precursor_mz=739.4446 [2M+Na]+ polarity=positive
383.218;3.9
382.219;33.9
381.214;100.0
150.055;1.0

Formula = C21H30N2O3
Groups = carboxylic acid, amide, tertiary amine, benzene ring, piperidine, pyrrolidine
Smiles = Cc1ccc(CCC2CCN(C(=O)CN3CCC(C(=O)O)C3)CC2)cc1
Instrument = Bruker timsTOF Pro 2
Collision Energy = stepped 20/40/60 eV
Ccs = 283.2
